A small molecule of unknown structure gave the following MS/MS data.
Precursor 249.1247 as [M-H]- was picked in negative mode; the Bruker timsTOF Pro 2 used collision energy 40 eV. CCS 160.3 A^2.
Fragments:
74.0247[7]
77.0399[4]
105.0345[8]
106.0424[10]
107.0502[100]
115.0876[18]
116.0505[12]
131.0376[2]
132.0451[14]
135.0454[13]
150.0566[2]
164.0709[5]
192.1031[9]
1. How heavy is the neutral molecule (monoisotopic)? 250.1317
2. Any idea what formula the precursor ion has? C13H17N2O3-
3. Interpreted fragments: 132.0451 C8H6NO-, 115.0876 C5H11N2O-, 107.0502 C7H7O-
4. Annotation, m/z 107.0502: C7H7O-
5. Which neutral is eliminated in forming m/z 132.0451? C5H11NO2
6. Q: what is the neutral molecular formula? C13H18N2O3
7. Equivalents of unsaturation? 6
8. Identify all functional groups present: amide, phenol, benzene ring
9. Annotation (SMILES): CCCNC(=O)CNC(=O)c1cc(C)ccc1O
10. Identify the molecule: 2-[(2-hydroxy-5-methylphenyl)formamido]-N-propylacetamide
